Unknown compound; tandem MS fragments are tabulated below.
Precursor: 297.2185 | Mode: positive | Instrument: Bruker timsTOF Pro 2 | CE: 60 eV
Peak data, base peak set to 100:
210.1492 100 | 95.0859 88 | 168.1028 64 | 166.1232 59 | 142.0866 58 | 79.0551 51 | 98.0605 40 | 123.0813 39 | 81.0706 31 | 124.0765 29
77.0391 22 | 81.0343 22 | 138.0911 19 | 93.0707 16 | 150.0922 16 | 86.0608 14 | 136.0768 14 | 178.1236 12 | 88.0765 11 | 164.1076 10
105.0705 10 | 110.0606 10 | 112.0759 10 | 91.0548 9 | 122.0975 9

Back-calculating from [M+H]+, 297.2185 - 1.0073 yields a neutral mass of 296.2112 Da.
10 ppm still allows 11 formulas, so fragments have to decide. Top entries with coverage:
C9H28N8OS +1.8 ppm, 32%
C16H28N2O3 +4.2 ppm, 100%
C14H25FN6 -4.2 ppm, 45%
C21H28O -9.4 ppm, 38%
Assigning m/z 210.1492 as C12H20NO2+ works for C16H28N2O3; the same peak has no subformula in C14H25FN6.
Most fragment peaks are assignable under C16H28N2O3, so it is kept (+4.2 ppm, RDBE 4).
Diagnostic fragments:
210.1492 C12H20NO2+, loss of morpholine (C4H9NO)
168.1028 C9H14NO2+, loss of C7H15NO
166.1232 C10H16NO+, loss of C6H13NO2
142.0866 C7H12NO2+, loss of C9H17NO
95.0859 C7H11+, loss of C9H18N2O3
These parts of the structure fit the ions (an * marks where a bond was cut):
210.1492 *CCN(CCO)C(=O)C1C2CCCCC21
95.0859 *C1C2CCCCC12
Record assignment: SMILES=O=C(C1C2CCCCC21)N(CCO)CCN1CCOCC1; formula=C16H28N2O3
